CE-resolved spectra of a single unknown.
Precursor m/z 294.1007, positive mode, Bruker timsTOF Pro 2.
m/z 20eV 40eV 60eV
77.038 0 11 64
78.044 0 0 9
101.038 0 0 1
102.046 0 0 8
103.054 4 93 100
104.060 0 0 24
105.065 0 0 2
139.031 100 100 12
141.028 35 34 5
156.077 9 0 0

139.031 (C8H8Cl+) is most intense at low collision energy but is overtaken by 103.054 (C8H7+) at high collision energy.
{"adduct": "[M+H]+", "formula": "C14H16ClN3O2", "smiles": "Cc1noc(CCC(=O)NC(C)c2ccc(Cl)cc2)n1"}
